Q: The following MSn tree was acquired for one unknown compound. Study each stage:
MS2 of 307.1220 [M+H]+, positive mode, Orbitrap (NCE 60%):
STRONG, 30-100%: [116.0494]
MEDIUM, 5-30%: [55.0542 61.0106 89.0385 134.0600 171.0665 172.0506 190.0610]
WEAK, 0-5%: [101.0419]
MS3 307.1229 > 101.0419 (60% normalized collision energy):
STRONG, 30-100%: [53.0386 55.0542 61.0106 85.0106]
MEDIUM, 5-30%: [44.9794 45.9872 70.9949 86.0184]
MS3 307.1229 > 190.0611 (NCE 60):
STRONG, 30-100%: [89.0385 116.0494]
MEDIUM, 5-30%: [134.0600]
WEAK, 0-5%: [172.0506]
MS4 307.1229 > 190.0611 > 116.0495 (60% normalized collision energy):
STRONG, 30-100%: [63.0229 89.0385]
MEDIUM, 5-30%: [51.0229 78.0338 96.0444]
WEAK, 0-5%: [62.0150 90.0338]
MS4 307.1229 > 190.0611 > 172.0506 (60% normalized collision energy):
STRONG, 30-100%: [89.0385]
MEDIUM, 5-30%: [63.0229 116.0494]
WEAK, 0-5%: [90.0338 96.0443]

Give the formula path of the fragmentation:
C14H19N4O2S+ -(C9H10N4O2)-> C5H9S+
Based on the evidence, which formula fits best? C14H18N4O2S
What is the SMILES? CSCCC(CO)NC(=O)c1cc(-c2ccccn2)n[nH]1
